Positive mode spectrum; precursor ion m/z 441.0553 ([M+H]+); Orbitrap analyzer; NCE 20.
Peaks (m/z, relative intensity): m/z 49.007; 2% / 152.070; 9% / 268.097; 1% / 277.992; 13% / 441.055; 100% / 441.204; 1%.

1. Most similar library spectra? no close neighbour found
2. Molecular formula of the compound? C20H17BrN4O3
3. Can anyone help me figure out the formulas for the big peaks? 152.070 C8H10NO2+
4. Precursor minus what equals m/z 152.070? C12H8BrN3O
5. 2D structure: c1(-c2ccccc2O)nc2cnc(Br)cn2c1Nc1ccc(OC)c(OC)c1
